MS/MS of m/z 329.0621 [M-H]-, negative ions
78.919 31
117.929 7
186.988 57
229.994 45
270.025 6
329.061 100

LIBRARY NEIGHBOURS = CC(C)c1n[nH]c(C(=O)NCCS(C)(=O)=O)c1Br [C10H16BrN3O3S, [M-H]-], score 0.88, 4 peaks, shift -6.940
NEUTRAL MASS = 330.0691
FORMULA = C12H19BrN4O2
FRAGMENTS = 229.994 C7H9BrN3O-; 186.988 C6H8BrN2-; 78.919 Br-
DIAGNOSTIC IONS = 78.919 = bromide
GROUPS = amide, pyrazole, aryl bromide
SMILES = CC(C)c1n[nH]c(C(=O)NC(C)(C)CC(N)=O)c1Br
NAME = 3-{[4-bromo-3-(propan-2-yl)-1H-pyrazol-5-yl]formamido}-3-methylbutanamide
INSTRUMENT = Bruker timsTOF Pro 2
COLLISION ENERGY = stepped 20/40/60 eV
CCS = 180.4
